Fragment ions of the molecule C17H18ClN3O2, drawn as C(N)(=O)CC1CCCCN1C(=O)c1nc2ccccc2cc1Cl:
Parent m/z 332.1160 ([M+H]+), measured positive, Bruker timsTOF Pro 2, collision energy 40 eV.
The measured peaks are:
strong (>30%): 162.0111 190.0060
medium (5-30%): 180.0216 273.0794
weak (<5%): 81.0705 189.0217
CCS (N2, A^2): 171.9
